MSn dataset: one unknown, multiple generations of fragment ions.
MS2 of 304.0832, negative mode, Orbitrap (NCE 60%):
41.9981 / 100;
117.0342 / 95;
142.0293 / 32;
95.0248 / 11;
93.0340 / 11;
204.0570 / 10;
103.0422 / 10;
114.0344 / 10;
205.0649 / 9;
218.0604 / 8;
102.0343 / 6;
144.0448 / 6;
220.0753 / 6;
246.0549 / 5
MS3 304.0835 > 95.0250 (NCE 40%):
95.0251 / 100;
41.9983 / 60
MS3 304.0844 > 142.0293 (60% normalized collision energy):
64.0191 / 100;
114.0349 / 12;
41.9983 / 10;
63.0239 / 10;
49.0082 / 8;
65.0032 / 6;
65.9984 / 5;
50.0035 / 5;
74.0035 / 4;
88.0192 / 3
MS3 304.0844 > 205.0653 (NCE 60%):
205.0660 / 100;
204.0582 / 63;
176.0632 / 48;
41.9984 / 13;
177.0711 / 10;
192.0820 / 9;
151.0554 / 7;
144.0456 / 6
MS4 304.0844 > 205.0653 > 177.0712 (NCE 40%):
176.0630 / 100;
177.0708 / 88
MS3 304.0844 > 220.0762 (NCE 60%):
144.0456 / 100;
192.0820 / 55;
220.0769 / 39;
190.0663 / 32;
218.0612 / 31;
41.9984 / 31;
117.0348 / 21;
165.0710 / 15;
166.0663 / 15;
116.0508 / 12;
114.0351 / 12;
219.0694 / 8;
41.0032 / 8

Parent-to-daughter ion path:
C16H10N5O2- -(C7H6N4O)-> C9H4NO-
C16H10N5O2- -(CN4O)-> C15H10NO-
- Adduct: [M-H]-
- Write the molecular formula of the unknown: C16H11N5O2
- Identify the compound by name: N-[3-(1H-1,2,3,4-tetrazol-5-yl)phenyl]-1-benzofuran-2-carboxamide
- What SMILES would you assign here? O=C(Nc1cccc(-c2nn[nH]n2)c1)c1cc2ccccc2o1
